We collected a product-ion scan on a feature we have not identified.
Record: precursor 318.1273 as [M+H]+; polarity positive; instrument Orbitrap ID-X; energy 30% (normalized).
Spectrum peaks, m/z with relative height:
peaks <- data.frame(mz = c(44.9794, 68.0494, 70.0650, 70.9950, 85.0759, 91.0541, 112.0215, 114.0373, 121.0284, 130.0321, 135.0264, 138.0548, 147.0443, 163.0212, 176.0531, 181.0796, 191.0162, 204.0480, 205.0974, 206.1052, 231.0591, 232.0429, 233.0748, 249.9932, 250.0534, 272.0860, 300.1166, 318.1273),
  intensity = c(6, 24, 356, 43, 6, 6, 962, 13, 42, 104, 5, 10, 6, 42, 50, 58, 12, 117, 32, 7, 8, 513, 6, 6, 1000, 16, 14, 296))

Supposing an [M+H]+ ion, M works out to 318.1273 - 1.0073 = 317.1200 Da.
Considering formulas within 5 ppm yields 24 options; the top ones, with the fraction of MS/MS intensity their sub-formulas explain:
C16H19N3O2S +0.7 ppm, 71%
C13H20FN3O3S -2.9 ppm, 52%
C11H20ClN7S +3.4 ppm, 48%
Fragments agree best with C16H19N3O2S, which has 9 rings plus double bonds and a +0.7 ppm error.
What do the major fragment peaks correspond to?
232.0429 C12H10NO2S+, loss of C4H10N2
204.0480 C11H10NOS+, loss of C5H10N2O
130.0321 C5H8NOS+, loss of C11H12N2O
112.0215 C5H6NS+, loss of C11H14N2O2
70.0650 C4H8N+, loss of C12H12N2O2S; pyrrolinium (proline/pyrrolidine immonium)
These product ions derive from Cc1nc(COc2cccc(C(=O)NC3CCNC3)c2)cs1, molecular formula C16H19N3O2S.
